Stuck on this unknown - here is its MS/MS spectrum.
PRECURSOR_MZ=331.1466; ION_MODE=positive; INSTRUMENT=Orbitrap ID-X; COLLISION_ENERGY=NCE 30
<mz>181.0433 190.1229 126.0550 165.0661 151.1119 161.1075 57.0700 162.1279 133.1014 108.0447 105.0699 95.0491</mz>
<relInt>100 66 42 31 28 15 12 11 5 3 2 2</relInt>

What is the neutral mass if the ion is [M+H]+? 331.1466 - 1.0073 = 330.1393 Da.
Candidates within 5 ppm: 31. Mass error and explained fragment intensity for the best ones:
C15H20F2N2O4 +0.6 ppm, 68%
C11H19FN8OS +2.0 ppm, 77%
C10H18N8O5 -2.1 ppm, 76%
C18H22N2O2S -2.7 ppm, 100%
Top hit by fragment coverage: C18H22N2O2S [-2.7 ppm, RDBE 9]
Here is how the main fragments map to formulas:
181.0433 C8H9N2OS+, loss of C10H14O
151.1119 C10H15O+, loss of C8H8N2OS
133.1014 C10H13+, loss of C8H10N2O2S
57.0700 C4H9+, loss of C14H14N2O2S; butyl cation
Conclusion: Pyributicarb, C18H22N2O2S, COc1cccc(N(C)C(=S)Oc2cccc(C(C)(C)C)c2)n1.
Into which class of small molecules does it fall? Phenylpropanes
